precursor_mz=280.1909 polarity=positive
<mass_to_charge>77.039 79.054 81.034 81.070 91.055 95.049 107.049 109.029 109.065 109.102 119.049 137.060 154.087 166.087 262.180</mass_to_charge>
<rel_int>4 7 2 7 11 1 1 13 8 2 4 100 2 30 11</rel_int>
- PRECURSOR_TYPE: [M+H]+
- Possible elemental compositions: C16H25NO3 (+0.6 ppm), C10H26N5O2P (+4.3 ppm), C14H24F3NO (+9.4 ppm); 9 CHNOPSFCl formulas within 10 ppm
- Candidate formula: C16H25NO3
- Putative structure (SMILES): CC(C)c1ccoc1C(=O)NCC1(O)CCCC1(C)C
- MS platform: Bruker timsTOF Pro 2
- Which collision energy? 20/40/60 eV combined
- CCS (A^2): 170.3
